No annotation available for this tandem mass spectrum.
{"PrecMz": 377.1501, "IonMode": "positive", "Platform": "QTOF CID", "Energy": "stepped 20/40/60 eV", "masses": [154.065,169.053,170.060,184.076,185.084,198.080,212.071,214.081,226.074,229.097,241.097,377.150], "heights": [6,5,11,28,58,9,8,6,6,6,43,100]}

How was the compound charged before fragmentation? [M+H]+. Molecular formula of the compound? C22H20N2O4. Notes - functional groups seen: carboxylic acid; amide; methoxy; benzene ring; pyridine. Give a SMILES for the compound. COc1ccc(-c2cncc(C(=O)NCC(C(=O)O)c3ccccc3)c2)cc1.
